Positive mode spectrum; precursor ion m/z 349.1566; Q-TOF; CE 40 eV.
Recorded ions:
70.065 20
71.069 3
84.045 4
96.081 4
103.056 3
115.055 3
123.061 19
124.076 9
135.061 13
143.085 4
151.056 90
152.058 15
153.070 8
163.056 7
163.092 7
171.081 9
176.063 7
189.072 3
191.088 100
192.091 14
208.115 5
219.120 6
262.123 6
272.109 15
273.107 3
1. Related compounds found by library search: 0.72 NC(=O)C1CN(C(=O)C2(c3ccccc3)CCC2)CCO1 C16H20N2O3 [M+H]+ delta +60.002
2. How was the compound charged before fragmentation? [M+H]+
3. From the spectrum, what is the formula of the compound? C18H21FN2O4
4. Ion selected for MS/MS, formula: C18H22FN2O4+
5. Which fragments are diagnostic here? 70.065 = pyrrolinium (proline/pyrrolidine immonium)
6. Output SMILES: O=C(NCCc1cc(F)cc2c1OCOC2)C1CC(=O)N(C2CC2)C1
7. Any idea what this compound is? 1-cyclopropyl-N-[2-(6-fluoro-2,4-dihydro-1,3-benzodioxin-8-yl)ethyl]-5-oxopyrrolidine-3-carboxamide
